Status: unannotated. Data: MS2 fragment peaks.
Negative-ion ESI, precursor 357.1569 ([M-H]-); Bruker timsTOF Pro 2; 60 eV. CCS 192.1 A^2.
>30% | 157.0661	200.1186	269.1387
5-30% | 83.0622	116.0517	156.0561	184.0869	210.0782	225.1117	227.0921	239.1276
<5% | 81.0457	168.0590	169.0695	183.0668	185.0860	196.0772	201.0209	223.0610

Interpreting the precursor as [M-H]- gives M = 357.1569 + 1.0073, i.e. 358.1642 Da.
Tolerance 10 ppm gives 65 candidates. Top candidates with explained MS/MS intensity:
C18H22N4O4 +0.2 ppm, 99%
C16H24F2N4OS +0.8 ppm, 98%
C11H22N10O2S -1.7 ppm, 99%
C19H23FN4S +4.0 ppm, 99%
C16H27N2O5P -4.4 ppm, 97%
Tie-break: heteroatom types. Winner C18H22N4O4 (+0.2 ppm, RDBE 10); runner-up C11H22N10O2S needs more element kinds.
Diagnostic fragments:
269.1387 C15H17N4O-, loss of C3H4O3
227.0921 C12H11N4O-, loss of C6H10O3
200.1186 C12H14N3-, loss of C6H7NO4
184.0869 C11H10N3-, loss of C7H11NO4
156.0561 C9H6N3-, loss of C9H15NO4
Pieces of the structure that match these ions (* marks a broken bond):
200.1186 *c1cc(C2CC2)nc2c1cnn2C(C)C
156.0561 *c1cc(C2CC2)nc2c1cnn2*
The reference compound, C1CN(C(=O)c2cc(C3CC3)nc3c2cnn3C(C)C)CC(C(=O)O)O1, has the formula C18H22N4O4.
